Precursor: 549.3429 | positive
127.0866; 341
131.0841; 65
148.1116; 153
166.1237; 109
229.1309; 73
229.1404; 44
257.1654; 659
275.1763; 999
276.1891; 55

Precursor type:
[2M+H]+
Top-ranked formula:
C16H22N2O2
Annotated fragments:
275.1763 C16H23N2O2+; 257.1654 C16H21N2O+; 166.1237 C10H16NO+; 148.1116 C10H14N+; 127.0866 C6H11N2O+
Annotation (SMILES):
CC(C)(C#N)CC(=O)NCC(CCO)c1ccccc1
Substance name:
3-cyano-N-(4-hydroxy-2-phenylbutyl)-3,3-dimethylpropanamide
Instrument:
Bruker timsTOF Pro 2
Energy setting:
40 eV
CCS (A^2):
233.8
